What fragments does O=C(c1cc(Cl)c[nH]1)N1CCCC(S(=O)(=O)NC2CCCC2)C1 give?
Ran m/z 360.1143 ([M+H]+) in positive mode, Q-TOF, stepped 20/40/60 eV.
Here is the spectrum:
84.081[1.00] <C5H10N+>
86.097[0.08] <C5H12N+>
99.995[0.03] <C4H3ClN+>
110.060[0.08] <C6H8NO+>
127.990[0.10] <C5H3ClNO+>
148.043[0.03] <C5H10NO2S+>
165.069[0.06] <C5H13N2O2S+>
191.049[0.13]
211.064[0.14] <C10H12ClN2O+>
233.132[0.41] <C10H21N2O2S+>
275.026[0.50] <C10H12ClN2O3S+>
360.115[0.12] <C15H23ClN3O3S+>
